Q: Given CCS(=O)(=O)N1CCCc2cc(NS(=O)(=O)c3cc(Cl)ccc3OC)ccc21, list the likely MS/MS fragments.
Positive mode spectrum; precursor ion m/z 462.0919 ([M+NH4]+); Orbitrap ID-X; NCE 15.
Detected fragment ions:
147.0917  0.14 [C9H11N2+]
240.0925  1.00
352.0639  0.86 [C16H17ClN2O3S+]
445.0647  0.11 [C18H22ClN2O5S2+]
